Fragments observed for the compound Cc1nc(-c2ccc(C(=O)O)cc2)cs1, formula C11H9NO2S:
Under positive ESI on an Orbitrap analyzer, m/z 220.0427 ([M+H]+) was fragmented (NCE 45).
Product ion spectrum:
91.0540 (100),
135.0262 (55),
176.0529 (20),
220.0429 (11),
134.0185 (8),
174.0374 (7),
202.0323 (5),
161.0055 (5)
